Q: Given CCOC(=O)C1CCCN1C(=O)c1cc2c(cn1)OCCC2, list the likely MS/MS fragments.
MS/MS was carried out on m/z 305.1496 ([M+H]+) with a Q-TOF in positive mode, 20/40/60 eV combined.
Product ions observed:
<peak mz="77.039" i="6"/>
<peak mz="79.055" i="8"/>
<peak mz="134.061" i="100"/>
<peak mz="152.071" i="5"/>
<peak mz="162.056" i="40"/>
<peak mz="231.114" i="53"/>
<peak mz="259.109" i="3"/>
<peak mz="305.150" i="41"/>
